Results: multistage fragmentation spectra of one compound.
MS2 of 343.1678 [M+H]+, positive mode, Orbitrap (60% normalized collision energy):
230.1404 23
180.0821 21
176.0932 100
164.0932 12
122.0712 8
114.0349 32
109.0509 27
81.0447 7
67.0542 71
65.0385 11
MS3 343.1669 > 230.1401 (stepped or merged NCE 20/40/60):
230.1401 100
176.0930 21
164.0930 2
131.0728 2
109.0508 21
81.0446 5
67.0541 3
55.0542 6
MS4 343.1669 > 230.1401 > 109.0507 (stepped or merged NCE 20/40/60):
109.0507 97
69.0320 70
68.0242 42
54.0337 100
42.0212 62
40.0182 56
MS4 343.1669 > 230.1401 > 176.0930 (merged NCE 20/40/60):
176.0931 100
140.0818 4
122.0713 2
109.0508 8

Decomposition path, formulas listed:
C17H20FN6O+ -(C5H4FNO)-> C12H16N5+ -(C4H6)-> C8H10N5+
- Which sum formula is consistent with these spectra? C17H19FN6O
- Enter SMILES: Cc1nc2ncnn2c(N2CCC(COc3ccc(F)cn3)C2)c1C
- Exam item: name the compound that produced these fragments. 2-[(1-{5,6-dimethyl-[1,2,4]triazolo[1,5-a]pyrimidin-7-yl}pyrrolidin-3-yl)methoxy]-5-fluoropyridine
